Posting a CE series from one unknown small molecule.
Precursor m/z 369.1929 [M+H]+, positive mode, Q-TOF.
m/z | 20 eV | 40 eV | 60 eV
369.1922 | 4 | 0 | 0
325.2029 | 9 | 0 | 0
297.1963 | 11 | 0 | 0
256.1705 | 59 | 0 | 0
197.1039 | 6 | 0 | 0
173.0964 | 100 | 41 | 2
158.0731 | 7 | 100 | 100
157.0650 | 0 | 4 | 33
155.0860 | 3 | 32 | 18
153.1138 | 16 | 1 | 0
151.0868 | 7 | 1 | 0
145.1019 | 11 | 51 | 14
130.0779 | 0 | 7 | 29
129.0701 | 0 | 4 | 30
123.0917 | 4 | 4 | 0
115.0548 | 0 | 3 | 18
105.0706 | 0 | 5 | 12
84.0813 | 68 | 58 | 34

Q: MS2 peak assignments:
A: 256.1705 C17H22NO+, 173.0964 C12H13O+, 157.0650 C11H9O+, 155.0860 C12H11+, 153.1138 C7H13N4+, 145.1019 C11H13+, 130.0779 C10H10+, 129.0701 C10H9+
Q: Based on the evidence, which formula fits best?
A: C20H24N4O3
Q: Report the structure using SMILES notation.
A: Cc1ccc(C2CC2C(=O)N2CCCC(n3cc(C(=O)O)nn3)C2)cc1C
